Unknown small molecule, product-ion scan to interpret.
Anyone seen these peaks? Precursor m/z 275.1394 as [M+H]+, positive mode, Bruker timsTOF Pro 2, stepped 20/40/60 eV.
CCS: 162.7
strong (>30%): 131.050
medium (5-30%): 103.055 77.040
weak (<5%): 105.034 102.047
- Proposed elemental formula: C15H18N2O3
- Detected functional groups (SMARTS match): amide; tertiary amine; benzene ring; morpholine; furan
- Structure, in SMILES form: CC1OCCN(Cc2cc3ccccc3o2)C1C(N)=O
